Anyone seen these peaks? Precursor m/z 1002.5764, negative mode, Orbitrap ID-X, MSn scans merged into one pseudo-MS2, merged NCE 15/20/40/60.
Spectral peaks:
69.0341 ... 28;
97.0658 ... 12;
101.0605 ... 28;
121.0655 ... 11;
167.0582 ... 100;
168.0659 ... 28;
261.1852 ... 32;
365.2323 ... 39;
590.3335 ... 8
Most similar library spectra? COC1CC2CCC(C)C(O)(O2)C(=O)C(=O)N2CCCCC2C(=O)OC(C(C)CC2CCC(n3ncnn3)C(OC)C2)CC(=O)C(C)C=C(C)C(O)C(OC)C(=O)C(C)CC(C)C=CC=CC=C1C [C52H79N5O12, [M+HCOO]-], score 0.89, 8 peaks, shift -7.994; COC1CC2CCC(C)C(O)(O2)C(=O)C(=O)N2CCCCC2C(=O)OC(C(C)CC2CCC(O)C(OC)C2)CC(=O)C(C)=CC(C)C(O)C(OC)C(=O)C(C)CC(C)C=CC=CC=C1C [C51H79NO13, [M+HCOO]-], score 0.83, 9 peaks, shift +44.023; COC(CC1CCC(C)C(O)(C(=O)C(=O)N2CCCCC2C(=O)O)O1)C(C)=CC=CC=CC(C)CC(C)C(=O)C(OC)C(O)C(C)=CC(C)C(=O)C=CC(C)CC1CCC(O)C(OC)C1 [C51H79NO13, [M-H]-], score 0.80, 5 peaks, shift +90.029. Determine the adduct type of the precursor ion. [M+HCOO]-. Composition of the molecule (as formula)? C53H83NO14. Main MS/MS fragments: 121.0655 C8H9O-; 101.0605 C5H9O2-; 97.0658 C6H9O-; 69.0341 C4H5O-. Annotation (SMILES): COC1CC2CCC(C)C(O)(O2)C(=O)C(=O)N2CCCCC2C(=O)OC(C(C)CC2CCC(OCCO)C(OC)C2)CC(=O)C(C)C=C(C)C(O)C(OC)C(=O)C(C)CC(C)C=CC=CC=C1C. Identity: 001, RAD.
